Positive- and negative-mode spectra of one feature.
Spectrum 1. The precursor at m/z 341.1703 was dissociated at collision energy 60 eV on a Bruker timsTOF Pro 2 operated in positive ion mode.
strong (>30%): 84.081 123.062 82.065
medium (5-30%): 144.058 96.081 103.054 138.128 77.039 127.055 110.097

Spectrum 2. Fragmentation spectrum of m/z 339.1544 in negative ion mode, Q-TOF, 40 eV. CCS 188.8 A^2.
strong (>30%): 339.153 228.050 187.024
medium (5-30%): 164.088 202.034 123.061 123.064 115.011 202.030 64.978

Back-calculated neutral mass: 340.1630 from 341.1703 as [M+H]+, 340.1617 from 339.1544 as [M-H]-.
- What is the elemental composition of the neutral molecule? C17H25FN2O2S
- Interpreted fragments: from the [M+H]+ precursor, 123.062 C8H8F+, 103.054 C8H7+, 96.081 C6H10N+, 84.081 C5H10N+, 82.065 C5H8N+
- Give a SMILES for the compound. O=S(=O)(NC1CCN(CC2CC2)CC1)c1cc(C)c(F)c(C)c1
